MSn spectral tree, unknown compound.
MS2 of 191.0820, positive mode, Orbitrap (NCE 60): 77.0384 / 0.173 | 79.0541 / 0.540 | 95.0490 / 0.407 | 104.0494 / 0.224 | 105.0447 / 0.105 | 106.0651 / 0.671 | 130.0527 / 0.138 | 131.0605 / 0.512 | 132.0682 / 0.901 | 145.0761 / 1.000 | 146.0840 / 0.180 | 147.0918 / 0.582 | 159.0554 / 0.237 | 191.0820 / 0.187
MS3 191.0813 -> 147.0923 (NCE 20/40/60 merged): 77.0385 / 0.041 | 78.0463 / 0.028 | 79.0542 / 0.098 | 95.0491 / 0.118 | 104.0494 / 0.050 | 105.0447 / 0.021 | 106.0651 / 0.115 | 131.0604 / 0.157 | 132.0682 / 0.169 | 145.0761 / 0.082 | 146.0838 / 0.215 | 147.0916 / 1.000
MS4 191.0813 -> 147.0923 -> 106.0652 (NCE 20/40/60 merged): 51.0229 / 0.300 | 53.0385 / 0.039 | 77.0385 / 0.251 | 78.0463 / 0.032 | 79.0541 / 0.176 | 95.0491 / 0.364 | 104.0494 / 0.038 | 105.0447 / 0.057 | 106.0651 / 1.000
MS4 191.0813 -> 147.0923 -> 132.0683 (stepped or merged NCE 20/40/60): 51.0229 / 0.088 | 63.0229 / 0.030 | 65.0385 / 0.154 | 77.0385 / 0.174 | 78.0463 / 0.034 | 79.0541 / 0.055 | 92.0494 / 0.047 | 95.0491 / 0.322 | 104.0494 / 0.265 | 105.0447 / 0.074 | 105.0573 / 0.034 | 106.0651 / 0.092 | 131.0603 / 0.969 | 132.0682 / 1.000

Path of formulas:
C10H11N2O2+ -(CO2)-> C9H11N2+ -(C2H3N)-> C7H8N+
C10H11N2O2+ -(CO2)-> C9H11N2+ -(CH3)-> C8H8N2+
How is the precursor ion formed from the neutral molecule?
[M+H]+
Q: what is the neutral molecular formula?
C10H10N2O2
2D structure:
Cc1nc2ccc(C(=O)O)cc2n1C
